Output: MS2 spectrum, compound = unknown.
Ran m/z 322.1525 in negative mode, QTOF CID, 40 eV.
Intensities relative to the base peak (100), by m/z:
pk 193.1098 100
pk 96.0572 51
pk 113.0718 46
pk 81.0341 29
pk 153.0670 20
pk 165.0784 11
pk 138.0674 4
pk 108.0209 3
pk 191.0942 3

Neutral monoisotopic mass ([M-H]-): 322.1525 + 1.0073 = 323.1598 Da
The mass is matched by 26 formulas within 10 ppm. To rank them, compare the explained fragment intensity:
C14H21N5O4 +1.3 ppm, 100%
C12H18FN9O -6.4 ppm, 100%
C13H24F2N3O2P +7.3 ppm, 100%
C14H22ClN7 -8.5 ppm, 100%
The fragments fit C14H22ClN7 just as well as C14H21N5O4, but the true formula is C14H21N5O4 (+1.3 ppm, RDBE 7).
Breaking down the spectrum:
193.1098 C9H13N4O-, loss of C5H7NO3
165.0784 C7H9N4O-, loss of C7H11NO3
153.0670 C7H9N2O2-, loss of C7H11N3O2
138.0674 C6H8N3O-, loss of C8H12N2O3
113.0718 C5H9N2O-, loss of C9H11N3O3
96.0572 C4H6N3-, loss of C10H14N2O4
81.0341 C5H5O-, loss of C9H15N5O3
Annotated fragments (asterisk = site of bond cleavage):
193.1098 *Cn1ccc(NC(=O)C2CCCN2*)n1
96.0572 *Cn1ccc(N*)n1
The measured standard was 2-{3-[(2S)-1-[(propan-2-yl)carbamoyl]pyrrolidine-2-amido]-1H-pyrazol-1-yl}acetic acid (C14H21N5O4), SMILES N(C(=O)C1CCCN1C(=O)NC(C)C)c1ccn(CC(=O)O)n1.
